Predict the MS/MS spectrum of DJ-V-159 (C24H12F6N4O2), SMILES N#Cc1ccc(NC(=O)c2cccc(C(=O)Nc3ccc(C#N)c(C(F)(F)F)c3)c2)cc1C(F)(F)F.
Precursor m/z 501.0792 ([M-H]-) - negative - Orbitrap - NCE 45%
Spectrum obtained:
• pk 185.033 100
• pk 186.017 3
• pk 191.006 10
• pk 211.012 57
• pk 226.047 3
• pk 246.053 4
• pk 262.048 2
• pk 287.044 5
• pk 289.059 32
• pk 295.032 6
• pk 314.054 4
• pk 315.038 4
• pk 458.072 5
• pk 501.078 30
